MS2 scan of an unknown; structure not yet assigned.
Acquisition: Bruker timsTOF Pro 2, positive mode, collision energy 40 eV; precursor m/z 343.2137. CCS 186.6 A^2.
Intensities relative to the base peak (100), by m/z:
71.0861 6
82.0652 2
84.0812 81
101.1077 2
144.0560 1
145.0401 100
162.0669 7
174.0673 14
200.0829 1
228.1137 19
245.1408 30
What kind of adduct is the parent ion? [M+H]+. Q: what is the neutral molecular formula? C19H26N4O2. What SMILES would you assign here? O=C(C(CC)CC)N1CCC(NC(=O)c2n[nH]c3ccccc23)CC1. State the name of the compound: N-[1-(2-ethylbutanoyl)piperidin-4-yl]-1H-indazole-3-carboxamide.
